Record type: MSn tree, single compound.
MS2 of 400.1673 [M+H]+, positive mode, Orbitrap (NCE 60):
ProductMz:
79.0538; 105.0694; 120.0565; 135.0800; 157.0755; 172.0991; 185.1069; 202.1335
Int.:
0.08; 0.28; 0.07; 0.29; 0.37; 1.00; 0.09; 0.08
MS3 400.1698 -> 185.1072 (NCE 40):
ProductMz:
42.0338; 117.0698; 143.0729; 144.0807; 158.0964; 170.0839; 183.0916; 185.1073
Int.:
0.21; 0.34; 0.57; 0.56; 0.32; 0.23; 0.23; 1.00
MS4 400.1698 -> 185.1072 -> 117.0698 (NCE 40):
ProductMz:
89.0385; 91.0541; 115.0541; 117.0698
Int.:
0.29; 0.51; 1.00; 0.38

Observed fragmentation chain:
C21H26N3O3S+ -(C9H13NO3S)-> C12H13N2+ -(C3H4N2)-> C9H9+
Elemental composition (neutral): C21H25N3O3S
SMILES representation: c1cc(CCS(=O)(=O)NCCc2ccc(-c3ccnn3C)cc2)ccc1OC
